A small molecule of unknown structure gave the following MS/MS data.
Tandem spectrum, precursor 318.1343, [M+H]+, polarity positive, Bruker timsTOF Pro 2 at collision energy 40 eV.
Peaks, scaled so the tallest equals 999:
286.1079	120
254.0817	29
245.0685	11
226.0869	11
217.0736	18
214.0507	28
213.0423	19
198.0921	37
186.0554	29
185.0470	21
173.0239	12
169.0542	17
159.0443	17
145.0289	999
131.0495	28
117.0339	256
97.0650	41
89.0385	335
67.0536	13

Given [M+H]+, one obtains M = 318.1343 - 1.0073 = 317.1270 Da.
Only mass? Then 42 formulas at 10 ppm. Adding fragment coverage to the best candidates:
C17H19NO5 +2.2 ppm, 96%
C15H16FN5O2 -5.6 ppm, 88%
C16H20N3O2P -7.2 ppm, 86%
C17H20ClN3O -7.8 ppm, 85%
C17H19NO5 accounts for the largest share of fragment intensity and is selected (+2.2 ppm, RDBE 9).
The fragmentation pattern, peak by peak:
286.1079 C16H16NO4+, loss of methanol (CH4O)
198.0921 C13H12NO+, loss of C4H8O4
145.0289 C9H5O2+, loss of C8H15NO3
117.0339 C8H5O+, loss of C9H15NO4
97.0650 C6H9O+, loss of C11H11NO4
Likely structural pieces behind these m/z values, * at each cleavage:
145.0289 *c1cc2ccccc2c(=O)o1
What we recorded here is 3-[(2S,4S)-4-methoxy-2-(methoxymethyl)pyrrolidine-1-carbonyl]-1H-isochromen-1-one, with formula C17H19NO5 and SMILES COCC1CC(OC)CN1C(=O)c1cc2ccccc2c(=O)o1.
